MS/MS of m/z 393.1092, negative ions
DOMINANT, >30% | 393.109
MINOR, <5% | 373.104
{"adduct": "[M-H]-", "neutral_mass": "394.1163", "candidate_formulas": "C19H20F2N2O3S (+0.5 ppm), C24H23ClOS (+1.7 ppm), C14H18N8O4S (-1.8 ppm), C11H24F2N4O5S2 (+2.2 ppm), C18H25ClF2O3S (-4.1 ppm); 91 CHNOPSFCl formulas within 5 ppm", "formula": "C19H20F2N2O3S", "fragments": "373.104 C19H18FN2O3S-", "smiles": "NS(=O)(=O)c1cc(C(=O)N2CCCCC2Cc2ccc(F)cc2)ccc1F", "instrument": "Orbitrap ID-X", "collision_energy": "NCE 20"}
